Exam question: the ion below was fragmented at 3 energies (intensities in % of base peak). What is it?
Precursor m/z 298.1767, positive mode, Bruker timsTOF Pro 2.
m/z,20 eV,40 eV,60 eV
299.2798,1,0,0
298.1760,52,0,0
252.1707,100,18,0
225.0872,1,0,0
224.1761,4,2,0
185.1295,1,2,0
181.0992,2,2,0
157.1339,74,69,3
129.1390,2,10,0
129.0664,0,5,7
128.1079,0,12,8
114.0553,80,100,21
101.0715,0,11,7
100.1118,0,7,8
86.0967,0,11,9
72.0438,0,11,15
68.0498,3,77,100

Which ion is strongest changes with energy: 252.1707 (C13H22N3O2+) at the low end, 68.0498 (C4H6N+) at the high end.
{"adduct": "[M+H]+", "formula": "C14H23N3O4", "smiles": "CC(C)CN1CCN(C(=O)C2CCC(C(=O)O)N2)CC1=O"}
